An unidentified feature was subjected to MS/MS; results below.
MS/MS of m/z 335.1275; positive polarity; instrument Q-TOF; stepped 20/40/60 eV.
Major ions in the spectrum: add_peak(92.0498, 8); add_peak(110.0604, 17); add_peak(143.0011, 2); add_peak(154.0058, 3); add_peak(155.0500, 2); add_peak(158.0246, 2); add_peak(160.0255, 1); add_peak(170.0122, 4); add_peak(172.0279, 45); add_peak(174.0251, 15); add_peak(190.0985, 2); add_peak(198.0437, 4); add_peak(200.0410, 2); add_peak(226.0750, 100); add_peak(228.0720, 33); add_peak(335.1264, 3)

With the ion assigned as [M+H]+, the free molecule has mass 335.1275 - 1.0073 = 334.1202.
Entry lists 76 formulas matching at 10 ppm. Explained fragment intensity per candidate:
C12H20FN4O4P -1.2 ppm, 100%
C16H19ClN4O2 +1.7 ppm, 100%
C13H20ClFN4O3 -1.7 ppm, 100%
C14H18N6O2S -2.9 ppm, 100%
C12H17F3N6S +4.4 ppm, 100%
Both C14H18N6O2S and C16H19ClN4O2 rationalize the MS/MS pattern to the same extent, and the correct formula is C16H19ClN4O2 (+1.7 ppm, RDBE 9).
Key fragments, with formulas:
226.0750 C10H13ClN3O+, loss of C6H7NO
198.0437 C8H9ClN3O+, loss of C8H11NO
172.0279 C6H7ClN3O+, loss of C10H13NO
170.0122 C6H5ClN3O+, loss of C10H15NO
110.0604 C6H8NO+, loss of C10H12ClN3O
92.0498 C6H6N+, loss of C10H14ClN3O2
Fragments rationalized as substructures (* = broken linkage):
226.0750 *C1CCN(c2cnn(C)c(=O)c2Cl)CC1
110.0604 *Oc1cccc(C)n1
92.0498 *c1cccc(C)n1
These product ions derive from Cc1cccc(OC2CCN(c3cnn(C)c(=O)c3Cl)CC2)n1, molecular formula C16H19ClN4O2.
